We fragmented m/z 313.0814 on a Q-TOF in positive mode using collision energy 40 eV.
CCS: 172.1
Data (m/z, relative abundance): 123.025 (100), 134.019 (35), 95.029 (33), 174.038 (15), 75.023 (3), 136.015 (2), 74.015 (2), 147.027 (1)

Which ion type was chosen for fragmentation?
[M+H]+
Neutral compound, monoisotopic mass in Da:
312.0733
Ion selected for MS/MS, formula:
C17H14FN2OS+
For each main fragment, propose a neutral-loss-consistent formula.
174.038 C10H8NS+; 123.025 C7H4FO+; 95.029 C6H4F+
Which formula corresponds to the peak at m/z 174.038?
C10H8NS+
Assign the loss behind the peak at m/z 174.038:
C7H6FNO
Best-fit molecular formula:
C17H13FN2OS
RDBE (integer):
12
What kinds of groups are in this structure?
amide; benzene ring; thiazole; aryl fluoride
Elucidated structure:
O=C(NCc1nc(-c2ccccc2)cs1)c1ccc(F)cc1
